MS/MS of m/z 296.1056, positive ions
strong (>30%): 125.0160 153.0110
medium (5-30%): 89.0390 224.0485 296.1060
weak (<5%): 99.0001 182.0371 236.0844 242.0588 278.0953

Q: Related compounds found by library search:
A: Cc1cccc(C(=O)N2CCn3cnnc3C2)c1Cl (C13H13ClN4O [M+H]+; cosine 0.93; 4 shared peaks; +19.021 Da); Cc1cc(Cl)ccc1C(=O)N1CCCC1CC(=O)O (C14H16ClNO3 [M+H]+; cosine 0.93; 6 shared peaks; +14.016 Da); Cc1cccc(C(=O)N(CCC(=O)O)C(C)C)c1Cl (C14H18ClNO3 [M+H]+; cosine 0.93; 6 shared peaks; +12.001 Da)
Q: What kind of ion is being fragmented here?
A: [M+H]+
Q: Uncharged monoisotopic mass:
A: 295.0975
Q: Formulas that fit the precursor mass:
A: C15H18ClNO3 (+2.7 ppm), C13H15ClFN5 (-5.7 ppm), C18H14FNO2 (-8.6 ppm), C12H22ClNO3S (-8.7 ppm), C16H13N3O3 (+8.9 ppm); 36 CHNOPSFCl formulas within 10 ppm
Q: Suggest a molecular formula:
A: C15H18ClNO3
Q: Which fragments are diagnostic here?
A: 125.0160 = chlorobenzyl
Q: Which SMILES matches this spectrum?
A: Cc1cccc(C(=O)N(CCC(=O)O)CC2CC2)c1Cl
Q: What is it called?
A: 3-[1-(2-chloro-3-methylphenyl)-N-(cyclopropylmethyl)formamido]propanoic acid
Q: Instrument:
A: Bruker timsTOF Pro 2
Q: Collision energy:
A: 20/40/60 eV combined
Q: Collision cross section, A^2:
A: 163.2
